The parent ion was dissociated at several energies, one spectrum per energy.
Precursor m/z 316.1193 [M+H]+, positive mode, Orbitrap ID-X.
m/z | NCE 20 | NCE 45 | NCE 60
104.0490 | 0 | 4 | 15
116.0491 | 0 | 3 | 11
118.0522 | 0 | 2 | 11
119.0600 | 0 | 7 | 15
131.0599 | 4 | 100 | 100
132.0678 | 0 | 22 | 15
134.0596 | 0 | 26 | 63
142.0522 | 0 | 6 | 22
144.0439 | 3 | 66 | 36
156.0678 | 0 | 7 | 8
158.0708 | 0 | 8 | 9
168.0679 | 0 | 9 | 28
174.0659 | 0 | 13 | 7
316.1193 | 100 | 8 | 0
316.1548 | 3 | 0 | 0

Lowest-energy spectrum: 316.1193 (C18H14N5O+) on top. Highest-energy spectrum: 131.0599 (C8H7N2+) on top.
fragments: 132.0678 C8H8N2+; 131.0599 C8H7N2+; 119.0600 C7H7N2+; 118.0522 C7H6N2+; 116.0491 C8H6N+
formula: C18H13N5O
smiles: c1cc(-c2nc(Cn3cnc4ccccc43)no2)c2[nH]ccc2c1
